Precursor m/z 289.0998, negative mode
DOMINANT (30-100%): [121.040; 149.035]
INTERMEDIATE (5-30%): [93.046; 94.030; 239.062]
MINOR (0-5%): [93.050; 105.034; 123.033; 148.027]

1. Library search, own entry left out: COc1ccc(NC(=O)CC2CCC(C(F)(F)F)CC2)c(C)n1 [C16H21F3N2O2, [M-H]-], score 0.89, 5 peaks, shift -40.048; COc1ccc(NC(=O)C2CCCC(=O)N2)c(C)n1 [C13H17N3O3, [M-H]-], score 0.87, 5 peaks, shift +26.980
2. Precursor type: [M-H]-
3. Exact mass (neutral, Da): 290.1067
4. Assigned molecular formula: C15H15FN2O3
5. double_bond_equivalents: 9
6. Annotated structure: COc1ccc(NC(=O)c2ccc(CO)c(F)c2)c(C)n1
7. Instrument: Bruker timsTOF Pro 2
8. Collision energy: 60 eV
9. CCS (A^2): 169.6
